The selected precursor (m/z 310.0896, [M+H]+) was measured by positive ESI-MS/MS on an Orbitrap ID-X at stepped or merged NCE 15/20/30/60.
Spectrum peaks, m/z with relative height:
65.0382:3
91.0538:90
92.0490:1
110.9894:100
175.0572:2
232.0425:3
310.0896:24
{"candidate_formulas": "C18H15NO2S (-0.1 ppm), C9H17FN5O2PS (-0.4 ppm), C11H18ClFN3O2P (+4.5 ppm), C13H10F3N5O (-4.6 ppm), C9H15N3O9 (+4.8 ppm); 26 CHNOPSFCl formulas within 5 ppm", "formula": "C18H15NO2S", "fragments": "110.9894 C5H3OS+; 91.0538 C7H7+; 65.0382 C5H5+", "rdbe": "12", "groups": "amide; benzene ring; thiophene", "smiles": "O=C(Nc1ccccc1OCc1ccccc1)c1cccs1"}
